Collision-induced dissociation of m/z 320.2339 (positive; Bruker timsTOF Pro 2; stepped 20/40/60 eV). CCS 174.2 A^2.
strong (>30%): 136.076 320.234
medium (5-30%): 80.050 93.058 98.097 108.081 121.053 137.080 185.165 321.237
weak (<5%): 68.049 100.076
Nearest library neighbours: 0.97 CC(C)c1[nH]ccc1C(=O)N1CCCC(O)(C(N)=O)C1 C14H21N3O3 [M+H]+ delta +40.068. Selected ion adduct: [M+H]+. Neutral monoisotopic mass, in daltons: 319.2260. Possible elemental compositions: C11H29N9S (-0.1 ppm), C18H29N3O2 (+2.0 ppm), C15H33N3O2S (-8.5 ppm), C16H28F3N3 (+9.7 ppm); 10 CHNOPSFCl formulas within 10 ppm. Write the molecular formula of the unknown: C18H29N3O2. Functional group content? amide; tertiary amine; piperidine; morpholine. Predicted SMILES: CC(C)c1[nH]ccc1C(=O)N1CCCC(CN2CCOCC2)C1. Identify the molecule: 4-({1-[2-(propan-2-yl)-1H-pyrrole-3-carbonyl]piperidin-3-yl}methyl)morpholine.
